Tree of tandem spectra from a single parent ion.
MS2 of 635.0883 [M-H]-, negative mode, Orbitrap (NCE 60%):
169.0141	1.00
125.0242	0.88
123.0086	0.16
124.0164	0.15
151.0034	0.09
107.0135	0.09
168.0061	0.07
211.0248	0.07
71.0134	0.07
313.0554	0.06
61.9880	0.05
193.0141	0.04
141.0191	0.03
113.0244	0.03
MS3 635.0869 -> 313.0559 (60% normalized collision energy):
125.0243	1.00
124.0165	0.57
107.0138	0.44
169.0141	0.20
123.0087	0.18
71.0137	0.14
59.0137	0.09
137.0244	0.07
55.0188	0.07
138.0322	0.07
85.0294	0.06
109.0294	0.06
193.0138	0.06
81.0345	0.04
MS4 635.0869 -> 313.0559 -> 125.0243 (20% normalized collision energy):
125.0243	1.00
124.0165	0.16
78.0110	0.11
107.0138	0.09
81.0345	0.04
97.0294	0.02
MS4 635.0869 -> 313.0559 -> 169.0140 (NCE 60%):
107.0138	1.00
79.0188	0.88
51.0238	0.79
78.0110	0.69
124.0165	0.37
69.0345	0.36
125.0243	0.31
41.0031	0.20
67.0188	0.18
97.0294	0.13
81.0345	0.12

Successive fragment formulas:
C27H23O18- -(C14H10O9)-> C13H13O9- -(C7H8O6)-> C6H5O3-
C27H23O18- -(C14H10O9)-> C13H13O9- -(C6H8O4)-> C7H5O5-
Formula	C27H24O18
Class	Phenylpropanoids and polyketides > Tannins
Smiles	O=C(OCC1OC(OC(=O)c2cc(O)c(O)c(O)c2)C(OC(=O)c2cc(O)c(O)c(O)c2)C(O)C1O)c1cc(O)c(O)c(O)c1
Name	1,2,6-Trigalloylglucose
Reported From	Punica granatum, Juglans mandshurica, Oenothera laciniata and 15 more
